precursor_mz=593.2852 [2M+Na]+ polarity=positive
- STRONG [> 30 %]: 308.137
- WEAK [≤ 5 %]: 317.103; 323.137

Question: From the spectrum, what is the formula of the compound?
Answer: C16H19N3O2
Question: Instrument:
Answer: Bruker timsTOF Pro 2
Question: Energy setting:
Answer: 20 eV
Question: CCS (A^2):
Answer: 247.5
